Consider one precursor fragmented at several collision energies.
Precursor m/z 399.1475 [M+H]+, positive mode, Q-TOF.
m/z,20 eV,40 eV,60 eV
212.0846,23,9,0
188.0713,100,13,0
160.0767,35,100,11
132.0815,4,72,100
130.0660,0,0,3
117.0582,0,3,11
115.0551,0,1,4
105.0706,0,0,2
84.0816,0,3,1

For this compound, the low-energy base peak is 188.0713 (C11H10NO2+) and the high-energy base peak is 132.0815 (C9H10N+).
Determine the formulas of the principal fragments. 212.0846 C11H15ClNO+, 188.0713 C11H10NO2+, 160.0767 C10H10NO+, 132.0815 C9H10N+, 117.0582 C8H7N+. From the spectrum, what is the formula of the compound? C22H23ClN2O3. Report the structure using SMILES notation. O=C(CN1C(=O)CCc2ccccc21)N1CCC(Oc2ccccc2Cl)CC1. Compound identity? 1-{2-[4-(2-chlorophenoxy)piperidin-1-yl]-2-oxoethyl}-1,2,3,4-tetrahydroquinolin-2-one.
